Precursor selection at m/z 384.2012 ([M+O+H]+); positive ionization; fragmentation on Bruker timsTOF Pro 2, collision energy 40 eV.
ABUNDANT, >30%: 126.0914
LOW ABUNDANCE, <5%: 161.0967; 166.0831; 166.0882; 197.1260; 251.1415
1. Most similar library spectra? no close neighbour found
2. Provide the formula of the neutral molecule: C20H25N5O2
3. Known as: 1-(1-{3-benzyl-5H,6H,7H,8H-[1,2,4]triazolo[4,3-a]pyrazin-7-yl}-1-oxobutan-2-yl)pyrrolidin-2-one
4. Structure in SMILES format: CCC(C(=O)N1CCn2c(Cc3ccccc3)nnc2C1)N1CCCC1=O
